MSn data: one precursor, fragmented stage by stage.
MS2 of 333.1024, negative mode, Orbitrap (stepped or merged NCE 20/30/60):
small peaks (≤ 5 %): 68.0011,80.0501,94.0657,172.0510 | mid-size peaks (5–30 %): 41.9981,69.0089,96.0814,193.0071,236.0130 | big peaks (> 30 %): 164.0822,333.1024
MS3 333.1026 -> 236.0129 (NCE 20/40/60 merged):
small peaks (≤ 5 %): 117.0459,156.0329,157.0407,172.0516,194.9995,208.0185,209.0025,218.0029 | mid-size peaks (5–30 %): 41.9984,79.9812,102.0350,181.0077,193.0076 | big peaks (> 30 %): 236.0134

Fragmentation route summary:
C15H17N4O3S- -(C6H11N)-> C9H6N3O3S-
ADDUCT: [M-H]-
FORMULA: C15H18N4O3S
SMILES: CCC(C#N)(CC)c1nc(Cc2cccc(S(N)(=O)=O)c2)no1
